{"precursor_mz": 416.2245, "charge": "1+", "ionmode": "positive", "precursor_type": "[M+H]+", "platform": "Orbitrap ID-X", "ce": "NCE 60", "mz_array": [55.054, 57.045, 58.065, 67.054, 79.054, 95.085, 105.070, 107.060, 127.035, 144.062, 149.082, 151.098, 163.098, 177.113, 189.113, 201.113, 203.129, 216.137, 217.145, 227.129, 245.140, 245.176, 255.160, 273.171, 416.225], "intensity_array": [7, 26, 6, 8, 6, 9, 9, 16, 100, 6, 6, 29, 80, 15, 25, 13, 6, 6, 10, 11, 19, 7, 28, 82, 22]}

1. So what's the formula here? C22H27F2N5O
2. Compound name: 3-{1-[6-(CYCLOPROPYLAMINO)PYRIMIDIN-4-YL]PIPERIDIN-4-YL}-N-[(2,5-DIFLUOROPHENYL)METHYL]PROPANAMIDE
3. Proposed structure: O=C(CCC1CCN(c2cc(NC3CC3)ncn2)CC1)NCc1cc(F)ccc1F
